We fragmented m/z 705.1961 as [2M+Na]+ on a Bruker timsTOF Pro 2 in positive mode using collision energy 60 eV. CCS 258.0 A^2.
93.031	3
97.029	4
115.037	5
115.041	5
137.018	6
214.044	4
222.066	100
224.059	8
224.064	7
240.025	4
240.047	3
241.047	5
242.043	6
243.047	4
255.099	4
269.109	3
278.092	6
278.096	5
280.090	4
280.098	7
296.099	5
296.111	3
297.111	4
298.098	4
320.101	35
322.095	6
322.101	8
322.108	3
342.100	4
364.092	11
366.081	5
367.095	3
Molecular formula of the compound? C16H20ClNO5
MS2 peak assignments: 364.092 C16H20ClNNaO5+; 320.101 C15H20ClNNaO3+; 278.092 C13H18ClNNaO2+; 241.047 C12H10NaO4+; 222.066 C10H14ClNNaO+
Annotation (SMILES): CC(C)COc1ccc(NC(=O)C2(C(=O)O)CCCO2)cc1Cl
Proper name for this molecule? 2-{[3-chloro-4-(2-methylpropoxy)phenyl]carbamoyl}oxolane-2-carboxylic acid
